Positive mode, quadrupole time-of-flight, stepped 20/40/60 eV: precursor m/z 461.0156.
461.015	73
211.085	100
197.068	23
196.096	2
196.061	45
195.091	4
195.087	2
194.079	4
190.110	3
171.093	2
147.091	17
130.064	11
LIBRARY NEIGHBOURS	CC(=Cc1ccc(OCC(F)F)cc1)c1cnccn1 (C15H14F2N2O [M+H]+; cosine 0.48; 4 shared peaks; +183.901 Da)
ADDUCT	[M+Na]+
FORMULA	C18H19BrN2O4S
FRAGMENTS	211.085 C11H12N2NaO+; 197.068 C10H10N2NaO+; 147.091 C9H11N2+; 130.064 C7H9NNa+
NAME	N-[1-(2-bromo-4-methoxybenzenesulfonyl)-1,2,3,4-tetrahydroquinolin-8-yl]acetamide
SMILES	COc1ccc(S(=O)(=O)N2CCCc3cccc(NC(C)=O)c32)c(Br)c1
